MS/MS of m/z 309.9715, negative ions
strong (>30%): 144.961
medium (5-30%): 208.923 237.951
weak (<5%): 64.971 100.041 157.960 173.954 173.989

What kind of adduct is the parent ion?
[M-H]-
Monoisotopic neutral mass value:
310.9786
Neutral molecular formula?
C10H11Cl2NO4S
Note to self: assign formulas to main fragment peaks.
237.951 C7H6Cl2NO2S-; 208.923 C6H3Cl2O2S-; 144.961 C6H3Cl2-; 100.041 C4H6NO2-
Ring/double-bond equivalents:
5
Predicted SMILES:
CC(C(=O)O)N(C)S(=O)(=O)c1ccc(Cl)cc1Cl
Instrument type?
Bruker timsTOF Pro 2
CE:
40 eV
CCS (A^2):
226.8
